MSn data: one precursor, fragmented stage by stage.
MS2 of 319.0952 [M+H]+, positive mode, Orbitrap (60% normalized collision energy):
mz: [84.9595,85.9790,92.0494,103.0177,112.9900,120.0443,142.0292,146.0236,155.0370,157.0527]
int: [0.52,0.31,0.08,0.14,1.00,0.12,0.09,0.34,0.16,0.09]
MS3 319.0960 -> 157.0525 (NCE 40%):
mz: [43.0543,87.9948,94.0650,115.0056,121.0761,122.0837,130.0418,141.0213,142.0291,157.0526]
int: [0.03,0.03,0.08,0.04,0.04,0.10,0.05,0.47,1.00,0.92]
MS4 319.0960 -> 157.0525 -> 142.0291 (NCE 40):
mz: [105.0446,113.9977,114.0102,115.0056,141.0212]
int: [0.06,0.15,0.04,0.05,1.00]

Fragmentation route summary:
C15H16ClN4O2+ -(C8H6N2O2)-> C7H10ClN2+ -(CH3)-> C6H7ClN2+
1. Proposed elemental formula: C15H15ClN4O2
2. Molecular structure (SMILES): c1(C(N)=O)ccc(NC(=O)c2nc(C(C)C)ncc2Cl)cc1
